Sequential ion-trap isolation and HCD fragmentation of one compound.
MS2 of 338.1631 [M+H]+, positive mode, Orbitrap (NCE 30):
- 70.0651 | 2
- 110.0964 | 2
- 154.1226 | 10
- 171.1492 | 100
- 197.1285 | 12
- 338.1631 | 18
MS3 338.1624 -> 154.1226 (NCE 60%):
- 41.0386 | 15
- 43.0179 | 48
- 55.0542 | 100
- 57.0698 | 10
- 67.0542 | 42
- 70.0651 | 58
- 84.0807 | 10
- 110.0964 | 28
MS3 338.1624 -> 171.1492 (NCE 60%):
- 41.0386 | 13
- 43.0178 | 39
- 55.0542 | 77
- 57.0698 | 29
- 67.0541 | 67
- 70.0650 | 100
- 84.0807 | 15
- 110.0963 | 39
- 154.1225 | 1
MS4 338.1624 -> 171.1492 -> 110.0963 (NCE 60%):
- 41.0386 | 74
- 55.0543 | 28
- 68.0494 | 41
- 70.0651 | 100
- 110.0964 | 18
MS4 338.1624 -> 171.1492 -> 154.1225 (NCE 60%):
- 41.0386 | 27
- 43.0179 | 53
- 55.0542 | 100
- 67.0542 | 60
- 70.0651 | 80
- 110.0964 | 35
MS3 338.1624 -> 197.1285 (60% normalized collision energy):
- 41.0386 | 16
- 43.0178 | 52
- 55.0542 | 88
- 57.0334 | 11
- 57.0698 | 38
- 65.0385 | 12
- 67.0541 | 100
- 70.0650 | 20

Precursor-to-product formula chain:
C17H25ClN3O2+ -(C8H9ClN2O)-> C9H16NO+
C17H25ClN3O2+ -(C8H6ClNO)-> C9H19N2O+ -(C2H7NO)-> C7H12N+
C17H25ClN3O2+ -(C8H6ClNO)-> C9H19N2O+ -(H3N)-> C9H16NO+
C17H25ClN3O2+ -(C7H8ClN)-> C10H17N2O2+
{"formula": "C17H24ClN3O2", "smiles": "O=C(NCc1ccc(Cl)cc1)NC1CCN(C2CCOCC2)C1", "name": "1-[(4-Chlorophenyl)methyl]-3-[1-(oxan-4-yl)pyrrolidin-3-yl]urea"}
